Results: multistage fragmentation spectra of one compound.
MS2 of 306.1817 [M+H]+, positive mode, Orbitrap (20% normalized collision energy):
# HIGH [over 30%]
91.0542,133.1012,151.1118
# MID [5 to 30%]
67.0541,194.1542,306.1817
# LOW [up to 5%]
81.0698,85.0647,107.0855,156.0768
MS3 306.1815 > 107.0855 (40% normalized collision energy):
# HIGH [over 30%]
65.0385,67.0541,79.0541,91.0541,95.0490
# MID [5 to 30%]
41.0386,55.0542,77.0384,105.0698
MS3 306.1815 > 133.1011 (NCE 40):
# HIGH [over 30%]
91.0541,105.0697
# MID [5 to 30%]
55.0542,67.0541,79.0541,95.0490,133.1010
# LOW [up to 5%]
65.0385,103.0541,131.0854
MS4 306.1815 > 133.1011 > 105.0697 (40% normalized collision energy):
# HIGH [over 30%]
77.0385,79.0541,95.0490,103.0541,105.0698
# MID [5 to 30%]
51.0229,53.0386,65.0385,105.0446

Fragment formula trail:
C16H24N3O3+ -(C8H13N3O3)-> C8H11+
C16H24N3O3+ -(C6H11N3O3)-> C10H13+ -(C2H4)-> C8H9+
- Which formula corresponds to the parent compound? C16H23N3O3
- Give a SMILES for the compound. O=C(NCCn1ccc(=O)[nH]c1=O)C1CC1C1CCCCC1
